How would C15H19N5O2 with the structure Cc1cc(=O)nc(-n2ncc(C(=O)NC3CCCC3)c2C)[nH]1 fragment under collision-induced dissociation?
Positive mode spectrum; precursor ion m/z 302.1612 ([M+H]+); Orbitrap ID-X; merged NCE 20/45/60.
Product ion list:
strong (>30%): 302.1610 109.0392
medium (5-30%): 217.0719 126.0658 234.0984 69.0079 194.1285 83.0600 175.0613
weak (<5%): 134.0345
